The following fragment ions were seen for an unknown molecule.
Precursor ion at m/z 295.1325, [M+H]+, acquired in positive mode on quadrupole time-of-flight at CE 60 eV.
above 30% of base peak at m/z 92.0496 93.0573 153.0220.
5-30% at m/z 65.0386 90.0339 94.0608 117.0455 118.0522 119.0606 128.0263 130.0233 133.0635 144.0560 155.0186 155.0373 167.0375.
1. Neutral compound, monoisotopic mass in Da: 294.1247
2. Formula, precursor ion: C14H20ClN4O+
3. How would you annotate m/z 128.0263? C6H7ClN+
4. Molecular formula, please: C14H19ClN4O
5. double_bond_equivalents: 7
6. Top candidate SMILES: n1c(CNc2cccc(Cl)c2NC(C)C)noc1CC
